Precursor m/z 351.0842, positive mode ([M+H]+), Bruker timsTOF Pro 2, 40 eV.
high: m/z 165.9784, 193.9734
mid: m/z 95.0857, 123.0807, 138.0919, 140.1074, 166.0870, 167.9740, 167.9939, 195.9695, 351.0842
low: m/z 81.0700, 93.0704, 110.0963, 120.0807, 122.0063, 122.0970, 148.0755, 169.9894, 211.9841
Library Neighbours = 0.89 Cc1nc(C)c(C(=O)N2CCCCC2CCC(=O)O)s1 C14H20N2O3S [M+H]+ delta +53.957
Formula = C16H18N2O3S2
Fragments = 193.9734 C8H4NOS2+; 167.9939 C7H6NS2+; 165.9784 C7H4NS2+; 140.1074 C8H14NO+; 138.0919 C8H12NO+
Smiles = O=C(O)CCC1CCCCN1C(=O)c1cnc(-c2cccs2)s1
Name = 3-{1-[2-(thiophen-2-yl)-1,3-thiazole-5-carbonyl]piperidin-2-yl}propanoic acid
